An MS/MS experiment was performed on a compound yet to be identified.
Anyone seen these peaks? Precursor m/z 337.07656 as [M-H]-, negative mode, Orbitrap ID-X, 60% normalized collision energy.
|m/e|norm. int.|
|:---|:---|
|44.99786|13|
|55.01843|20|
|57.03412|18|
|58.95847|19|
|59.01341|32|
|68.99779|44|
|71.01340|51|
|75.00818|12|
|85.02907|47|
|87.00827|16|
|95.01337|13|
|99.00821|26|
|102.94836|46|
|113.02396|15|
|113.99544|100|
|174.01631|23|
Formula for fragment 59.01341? C2H3O2-
Elemental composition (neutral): C12H18O11
Rings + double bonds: 4
functional_groups: lactone, alcohol, glycoside
Elucidated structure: O=C1OC(C(O)CO)C(O)=C1OC1OC(CO)C(O)C(O)C1O
Assigned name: ascorbyl glucoside
Where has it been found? Lycium barbarum
